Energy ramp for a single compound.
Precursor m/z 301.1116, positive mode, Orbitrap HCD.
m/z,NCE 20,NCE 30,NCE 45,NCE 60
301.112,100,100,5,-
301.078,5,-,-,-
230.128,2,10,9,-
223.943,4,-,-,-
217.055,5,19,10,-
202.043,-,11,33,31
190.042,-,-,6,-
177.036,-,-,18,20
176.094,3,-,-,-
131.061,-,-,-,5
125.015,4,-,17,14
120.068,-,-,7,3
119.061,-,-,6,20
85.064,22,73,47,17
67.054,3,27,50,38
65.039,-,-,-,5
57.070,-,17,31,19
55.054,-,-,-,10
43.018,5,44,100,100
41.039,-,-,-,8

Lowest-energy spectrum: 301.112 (C15H17N4OS+) on top. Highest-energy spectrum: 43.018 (C2H3O+) on top.
- Precursor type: [M+H]+
- Annotate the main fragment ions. 217.055 C10H9N4S+; 202.043 C10H8N3S+; 85.064 C5H9O+; 67.054 C5H7+; 57.070 C4H9+; 55.054 C4H7+; 43.018 C2H3O+
- What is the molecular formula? C15H16N4OS
- Canonical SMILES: N#CCSc1nc(NCC2CCCO2)c2ccccc2n1
